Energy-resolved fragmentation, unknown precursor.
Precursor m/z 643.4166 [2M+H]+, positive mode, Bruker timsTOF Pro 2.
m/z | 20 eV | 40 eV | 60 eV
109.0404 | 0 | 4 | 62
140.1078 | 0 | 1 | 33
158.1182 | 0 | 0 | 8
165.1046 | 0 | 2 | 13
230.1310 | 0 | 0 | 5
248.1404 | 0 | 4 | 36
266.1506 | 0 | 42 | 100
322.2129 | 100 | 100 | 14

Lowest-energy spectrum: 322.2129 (C17H28N3O3+) on top. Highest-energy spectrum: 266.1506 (C13H20N3O3+) on top.
fragments: 322.2129 C17H28N3O3+, 266.1506 C13H20N3O3+, 248.1404 C13H18N3O2+, 140.1078 C8H14NO+, 109.0404 C5H5N2O+
formula: C17H27N3O3
smiles: C1CCC(CCC(=O)O)N(C(=O)c2cc(C)n(C(C)(C)C)n2)C1
